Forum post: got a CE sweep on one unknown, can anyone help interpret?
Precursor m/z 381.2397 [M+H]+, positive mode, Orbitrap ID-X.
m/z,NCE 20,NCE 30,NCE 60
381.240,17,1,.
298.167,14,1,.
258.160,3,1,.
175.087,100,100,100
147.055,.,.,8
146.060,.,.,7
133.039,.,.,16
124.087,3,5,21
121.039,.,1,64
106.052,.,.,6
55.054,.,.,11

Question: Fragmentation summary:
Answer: 298.167 C16H20N5O+; 175.087 C10H11N2O+; 133.039 C7H5N2O+; 124.087 C6H10N3+; 121.039 C6H5N2O+; 55.054 C4H7+
Question: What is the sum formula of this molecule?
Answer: C21H28N6O
Question: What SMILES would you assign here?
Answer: O=C(c1ccc(NCC2CC2)nc1)N1CCCCC1c1nnc2n1CCCC2
